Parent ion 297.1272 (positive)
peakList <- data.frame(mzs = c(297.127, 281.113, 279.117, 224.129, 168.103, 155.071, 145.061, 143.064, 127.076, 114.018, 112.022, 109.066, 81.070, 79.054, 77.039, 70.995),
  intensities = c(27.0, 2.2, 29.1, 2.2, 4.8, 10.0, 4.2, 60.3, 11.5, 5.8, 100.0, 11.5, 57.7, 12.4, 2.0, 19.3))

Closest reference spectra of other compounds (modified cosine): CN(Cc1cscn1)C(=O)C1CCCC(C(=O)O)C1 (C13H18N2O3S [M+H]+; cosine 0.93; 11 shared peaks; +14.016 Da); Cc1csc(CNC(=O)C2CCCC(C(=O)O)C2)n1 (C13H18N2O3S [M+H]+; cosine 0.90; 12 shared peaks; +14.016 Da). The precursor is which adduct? [M+H]+. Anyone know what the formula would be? C14H20N2O3S. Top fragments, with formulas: 279.117 C14H19N2O2S+, 155.071 C8H11O3+, 143.064 C6H11N2S+, 127.076 C7H11O2+, 112.022 C5H6NS+, 109.066 C7H9O+, 81.070 C6H9+, 79.054 C6H7+. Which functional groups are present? carboxylic acid; amide; thiazole. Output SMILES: C(c1csc(C)n1)N(C)C(=O)C1CCCC(C(=O)O)C1. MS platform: Bruker timsTOF Pro 2. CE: stepped 20/40/60 eV. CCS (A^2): 164.6.
